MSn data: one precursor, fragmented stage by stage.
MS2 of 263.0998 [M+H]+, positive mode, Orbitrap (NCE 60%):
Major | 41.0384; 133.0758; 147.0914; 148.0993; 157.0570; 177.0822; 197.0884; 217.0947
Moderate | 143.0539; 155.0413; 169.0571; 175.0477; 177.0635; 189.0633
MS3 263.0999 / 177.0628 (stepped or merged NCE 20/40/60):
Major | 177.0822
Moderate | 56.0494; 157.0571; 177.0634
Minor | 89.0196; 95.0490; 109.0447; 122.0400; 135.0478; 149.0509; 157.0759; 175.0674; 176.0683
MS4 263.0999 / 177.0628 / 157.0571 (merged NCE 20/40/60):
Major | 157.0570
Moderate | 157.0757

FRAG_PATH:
C11H14F3N2O2+, minus C4H6O2 gives C7H8F3N2+, minus FH gives C7H7F2N2+
Formula: C11H13F3N2O2. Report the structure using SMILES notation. CCC(C(=O)O)n1nc(C(F)(F)F)c2c1CCC2.
